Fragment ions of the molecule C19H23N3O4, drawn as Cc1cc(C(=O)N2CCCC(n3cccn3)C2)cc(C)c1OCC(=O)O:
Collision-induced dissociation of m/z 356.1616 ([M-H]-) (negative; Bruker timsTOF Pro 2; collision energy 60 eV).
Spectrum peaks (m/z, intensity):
  67.0305|100 C3H3N2-
  119.0492|4 C8H7O-
  120.0584|99 C6H6N3-
  146.0614|2 C9H8NO-
  148.0526|15 C7H6N3O-
  149.0606|11 C9H9O2-
  150.1037|6 C8H12N3-
  160.0750|3 C10H10NO-
  176.0713|30 C10H10NO2-
  202.0867|21 C12H12NO2-
  230.1191|62 C14H16NO2-
  298.1553|16 C17H20N3O2-
  298.1624|4
CCS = 182.6
